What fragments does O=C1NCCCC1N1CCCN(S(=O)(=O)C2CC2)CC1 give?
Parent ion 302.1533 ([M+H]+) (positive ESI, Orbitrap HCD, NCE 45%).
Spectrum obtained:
58.0651 : 3%
62.0182 : 16%
70.0650 : 93%
72.0806 : 3%
79.0210 : 2%
84.0806 : 3%
98.0599 : 3%
99.0916 : 6%
149.0121 : 2%
152.1308 : 5%
155.1179 : 3%
162.0584 : 2%
169.1575 : 3%
205.1005 : 100%
257.1319 : 45%
302.1535 : 6%
